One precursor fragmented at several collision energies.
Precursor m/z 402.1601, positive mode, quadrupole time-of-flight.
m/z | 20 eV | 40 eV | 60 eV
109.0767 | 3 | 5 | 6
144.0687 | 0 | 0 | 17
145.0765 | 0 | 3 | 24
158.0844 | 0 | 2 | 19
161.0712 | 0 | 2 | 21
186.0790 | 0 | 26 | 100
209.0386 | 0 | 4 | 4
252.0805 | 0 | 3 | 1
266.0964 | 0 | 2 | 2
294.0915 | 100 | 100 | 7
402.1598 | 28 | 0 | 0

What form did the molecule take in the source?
[M+H]+
Which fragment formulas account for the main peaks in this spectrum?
294.0915 C13H16N3O3S+; 161.0712 C9H9N2O+; 158.0844 C10H10N2+; 145.0765 C9H9N2+; 144.0687 C9H8N2+
Which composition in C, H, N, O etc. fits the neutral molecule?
C19H23N5O3S
Candidate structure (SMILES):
Cc1ccnc(NC(=O)CCc2nc3cc(S(=O)(=O)N(C)C)ccc3n2C)c1
What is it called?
3-[5-(dimethylsulfamoyl)-1-methyl-1H-1,3-benzodiazol-2-yl]-N-(4-methylpyridin-2-yl)propanamide
